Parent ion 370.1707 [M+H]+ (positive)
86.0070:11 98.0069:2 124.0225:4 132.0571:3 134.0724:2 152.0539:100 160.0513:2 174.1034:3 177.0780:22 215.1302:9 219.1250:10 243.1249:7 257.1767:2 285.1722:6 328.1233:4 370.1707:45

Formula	C19H23N5OS
Fragments	328.1233 C16H18N5OS+, 285.1722 C16H21N4O+, 243.1249 C13H15N4O+, 219.1250 C11H15N4O+, 215.1302 C12H15N4+, 177.0780 C8H9N4O+, 152.0539 C8H10NS+, 86.0070 C3H4NS+
Smiles	Cc1cc(C(=O)NC2(c3nccs3)CCCC2)c2cnn(C(C)C)c2n1
Instrument	Bruker timsTOF Pro 2
Collision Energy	20/40/60 eV combined
Ccs	194.8
